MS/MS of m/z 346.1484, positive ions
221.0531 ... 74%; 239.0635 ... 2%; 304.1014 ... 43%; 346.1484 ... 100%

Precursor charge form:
[M+H]+
Formulas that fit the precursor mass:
C9H19ClF3N9 (+2.1 ppm), C17H17F2N5O (+2.9 ppm), C14H27ClF2NO2P (-7.2 ppm); 54 CHNOPSFCl formulas within 10 ppm
Composition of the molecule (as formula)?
C17H17F2N5O
Which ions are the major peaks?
304.1014 C14H12F2N5O+, 221.0531 C11H7F2N2O+
Known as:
1-(2,6-difluorophenyl)-4-methyl-N-[1-(propan-2-yl)-1H-pyrazol-4-yl]-1H-pyrazole-3-carboxamide
Elucidated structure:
Cc1cn(-c2c(F)cccc2F)nc1C(=O)Nc1cnn(C(C)C)c1
Instrument:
Bruker timsTOF Pro 2
CE:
20 eV
CCS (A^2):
189.3
